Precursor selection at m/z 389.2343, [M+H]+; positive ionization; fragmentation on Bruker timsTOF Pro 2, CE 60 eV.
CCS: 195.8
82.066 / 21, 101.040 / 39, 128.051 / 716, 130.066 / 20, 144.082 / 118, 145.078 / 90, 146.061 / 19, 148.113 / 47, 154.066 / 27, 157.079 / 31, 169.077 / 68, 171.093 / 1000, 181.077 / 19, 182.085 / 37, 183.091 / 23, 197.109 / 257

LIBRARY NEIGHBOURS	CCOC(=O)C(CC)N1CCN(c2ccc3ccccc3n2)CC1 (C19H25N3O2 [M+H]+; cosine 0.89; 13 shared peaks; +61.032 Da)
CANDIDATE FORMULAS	C11H27F3N10O2 (-0.1 ppm), C24H28N4O (+1.8 ppm), C20H34ClFN2O2 (-5.8 ppm), C13H30F2N6O5 (+6.3 ppm); 54 CHNOPSFCl formulas within 10 ppm
FORMULA	C24H28N4O
SMILES	Cc1cc(C)c(NC(=O)CN2CCN(c3ccc4ccccc4n3)CC2)c(C)c1
